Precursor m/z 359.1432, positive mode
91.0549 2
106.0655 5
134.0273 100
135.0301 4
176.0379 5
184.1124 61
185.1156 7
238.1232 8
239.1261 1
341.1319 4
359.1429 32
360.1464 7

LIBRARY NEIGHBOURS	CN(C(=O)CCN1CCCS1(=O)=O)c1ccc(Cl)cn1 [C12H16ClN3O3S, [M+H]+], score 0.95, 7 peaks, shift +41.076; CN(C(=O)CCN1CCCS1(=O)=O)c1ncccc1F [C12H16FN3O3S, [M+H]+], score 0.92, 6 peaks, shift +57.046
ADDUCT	[M+H]+
NEUTRAL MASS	358.1351
CANDIDATE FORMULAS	C19H22N2O3S (+2.3 ppm), C18H24ClFO4 (+3.4 ppm), C14H27ClO8 (-9.8 ppm); 90 CHNOPSFCl formulas within 10 ppm
FORMULA	C19H22N2O3S
PRECURSOR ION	C19H23N2O3S+
FRAGMENTS	238.1232 C16H16NO+, 184.1124 C13H14N+, 176.0379 C6H10NO3S+, 134.0273 C4H8NO2S+, 106.0655 C7H8N+
SMILES	O=C(CCN1CCCS1(=O)=O)Nc1ccccc1Cc1ccccc1
INSTRUMENT	Bruker timsTOF Pro 2
COLLISION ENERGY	20 eV
CCS	181.9
